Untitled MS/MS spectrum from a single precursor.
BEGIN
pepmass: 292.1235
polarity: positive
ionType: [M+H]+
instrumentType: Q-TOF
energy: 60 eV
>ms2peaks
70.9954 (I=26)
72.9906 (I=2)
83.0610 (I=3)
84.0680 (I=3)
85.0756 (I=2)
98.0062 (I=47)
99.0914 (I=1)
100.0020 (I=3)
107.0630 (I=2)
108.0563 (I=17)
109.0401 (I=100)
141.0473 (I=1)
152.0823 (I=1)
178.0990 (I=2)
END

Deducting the [M+H]+ adduct from the precursor gives 292.1235 - 1.0073 = 291.1162 Da.
26 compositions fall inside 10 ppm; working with C13H17N5OS (+2.9 ppm; RDBE 8).
The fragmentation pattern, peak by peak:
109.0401 C5H5N2O+, loss of C8H13N3S
108.0563 C5H6N3+, loss of C8H12N2OS
98.0062 C4H4NS+, loss of C9H14N4O
84.0680 C4H8N2+, loss of C9H10N3OS
For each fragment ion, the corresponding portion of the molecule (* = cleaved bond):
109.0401 *C(=O)c1cc(C)n[nH]1
98.0062 *Cc1cscn1
84.0680 *N1CCN(*)CC1
Identified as Cc1cc(C(=O)N2CCN(Cc3cscn3)CC2)[nH]n1 (molecular formula C13H17N5OS).
